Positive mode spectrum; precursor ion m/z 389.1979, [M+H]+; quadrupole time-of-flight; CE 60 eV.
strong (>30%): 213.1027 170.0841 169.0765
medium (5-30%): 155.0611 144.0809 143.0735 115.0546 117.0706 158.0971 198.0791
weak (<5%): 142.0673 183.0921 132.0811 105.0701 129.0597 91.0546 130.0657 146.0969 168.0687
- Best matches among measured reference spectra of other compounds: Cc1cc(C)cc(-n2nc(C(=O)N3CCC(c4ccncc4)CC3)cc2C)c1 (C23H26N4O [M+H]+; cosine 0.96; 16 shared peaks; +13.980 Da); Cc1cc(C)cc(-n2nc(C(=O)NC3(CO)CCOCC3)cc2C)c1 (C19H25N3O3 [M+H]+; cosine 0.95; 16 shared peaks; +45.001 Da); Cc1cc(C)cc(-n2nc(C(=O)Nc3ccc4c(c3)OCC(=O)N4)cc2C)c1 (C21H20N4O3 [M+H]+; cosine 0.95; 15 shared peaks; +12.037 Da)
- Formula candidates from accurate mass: C23H24N4O2 (+1.8 ppm), C18H24F4N4O (+5.2 ppm), C10H29ClN10O2S (+5.7 ppm), C14H32N2O8S (+6.9 ppm), C12H30ClFN8OS (-7.6 ppm); 88 CHNOPSFCl formulas within 10 ppm
- Molecular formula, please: C23H24N4O2
- Key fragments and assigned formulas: 213.1027 C13H13N2O+, 170.0841 C11H10N2+, 169.0765 C11H9N2+, 155.0611 C10H7N2+, 144.0809 C10H10N+, 143.0735 C10H9N+, 117.0706 C9H9+, 115.0546 C9H7+
- Propose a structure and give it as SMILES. Cc1cc(C)cc(-n2nc(C(=O)Nc3ccc4c(c3)C(=O)N(C)CC4)cc2C)c1
